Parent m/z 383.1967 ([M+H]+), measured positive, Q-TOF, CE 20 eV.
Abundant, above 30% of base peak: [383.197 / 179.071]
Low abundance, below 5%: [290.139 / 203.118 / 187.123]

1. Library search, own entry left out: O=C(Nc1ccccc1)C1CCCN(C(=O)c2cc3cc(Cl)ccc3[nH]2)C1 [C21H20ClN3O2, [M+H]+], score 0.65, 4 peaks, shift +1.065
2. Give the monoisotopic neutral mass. 382.1893
3. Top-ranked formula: C22H26N2O4
4. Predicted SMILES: COc1cc(C(=O)N2CCC(C(=O)Nc3ccccc3)CC2)cc(OC)c1C
